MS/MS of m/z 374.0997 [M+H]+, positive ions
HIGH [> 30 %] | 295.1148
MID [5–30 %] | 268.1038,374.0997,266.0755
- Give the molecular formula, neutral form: C18H19N3O2S2
- Rings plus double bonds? 11
- Substructures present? aniline nitrogen, sulfonamide, benzene ring, pyridine, thiazole
- Molecular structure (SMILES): CCCc1cc(-c2nc(-c3ccc(NS(C)(=O)=O)cc3)cs2)ccn1
- Which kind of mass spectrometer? Orbitrap ID-X
- Which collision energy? merged NCE 20/45/60
